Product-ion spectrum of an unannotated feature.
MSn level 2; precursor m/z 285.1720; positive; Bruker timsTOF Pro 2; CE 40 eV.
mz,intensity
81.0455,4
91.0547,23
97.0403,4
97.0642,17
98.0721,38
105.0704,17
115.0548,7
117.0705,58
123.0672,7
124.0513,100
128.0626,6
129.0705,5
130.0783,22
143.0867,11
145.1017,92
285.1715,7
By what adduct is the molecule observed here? [M+H]+. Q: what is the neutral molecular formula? C16H20N4O. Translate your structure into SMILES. Cn1ncc(C(=O)NCC2CCCc3ccccc32)c1N.
